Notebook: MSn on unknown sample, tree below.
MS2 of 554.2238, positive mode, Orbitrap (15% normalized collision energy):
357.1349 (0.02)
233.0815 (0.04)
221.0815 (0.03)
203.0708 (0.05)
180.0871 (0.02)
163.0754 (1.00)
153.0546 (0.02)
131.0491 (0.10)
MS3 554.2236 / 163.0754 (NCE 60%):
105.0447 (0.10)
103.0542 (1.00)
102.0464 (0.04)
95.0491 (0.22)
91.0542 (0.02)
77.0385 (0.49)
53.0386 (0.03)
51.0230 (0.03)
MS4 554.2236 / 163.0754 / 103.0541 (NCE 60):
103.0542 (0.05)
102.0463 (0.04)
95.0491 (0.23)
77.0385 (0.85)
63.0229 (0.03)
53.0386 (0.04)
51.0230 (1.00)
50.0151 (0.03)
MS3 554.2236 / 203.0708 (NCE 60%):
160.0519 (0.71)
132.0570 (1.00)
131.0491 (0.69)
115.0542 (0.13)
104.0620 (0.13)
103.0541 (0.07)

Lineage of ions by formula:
C26H36NO12+, minus C16H25NO10 gives C10H11O2+, minus C2H4O2 gives C8H7+
C26H36NO12+, minus C14H25NO9 gives C12H11O3+
- Determine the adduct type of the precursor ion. [M+NH4]+
- Which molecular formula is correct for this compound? C26H32O12
- Which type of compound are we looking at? Lignans, neolignans and related compounds > Lignan glycosides
- Which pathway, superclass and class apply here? Shikimates and Phenylpropanoids / Lignans / Furofuranoid lignans
- Structure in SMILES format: COc1cc(C2OCC3C(c4ccc(OC5OC(CO)C(O)C(O)C5O)c(OC)c4)OCC23O)ccc1O
- Molecule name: 8-Hydroxypinoresinol 4'-glucoside
- Isolated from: Valeriana prionophylla, Eucommia ulmoides
